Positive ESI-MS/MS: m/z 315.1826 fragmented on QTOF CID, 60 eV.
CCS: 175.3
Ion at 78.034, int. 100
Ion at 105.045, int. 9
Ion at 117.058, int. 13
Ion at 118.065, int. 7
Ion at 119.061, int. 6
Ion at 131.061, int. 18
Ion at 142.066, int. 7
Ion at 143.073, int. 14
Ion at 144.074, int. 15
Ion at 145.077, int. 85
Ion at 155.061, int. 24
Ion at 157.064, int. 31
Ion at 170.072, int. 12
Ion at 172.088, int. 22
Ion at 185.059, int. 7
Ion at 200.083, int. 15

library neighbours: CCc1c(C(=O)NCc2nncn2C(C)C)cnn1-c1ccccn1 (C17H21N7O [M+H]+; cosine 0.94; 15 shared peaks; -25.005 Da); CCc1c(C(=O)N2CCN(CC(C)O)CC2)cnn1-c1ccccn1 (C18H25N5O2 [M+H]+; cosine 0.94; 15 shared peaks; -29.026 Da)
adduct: [M+H]+
neutral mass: 314.1743
formula: C17H22N4O2
fragments: 172.088 C10H10N3+; 155.061 C10H7N2+; 78.034 C5H4N+
name: 4-[5-ethyl-1-(pyridin-2-yl)-1H-pyrazole-4-carbonyl]-2,6-dimethylmorpholine
smiles: CCc1c(C(=O)N2CC(C)OC(C)C2)cnn1-c1ccccn1
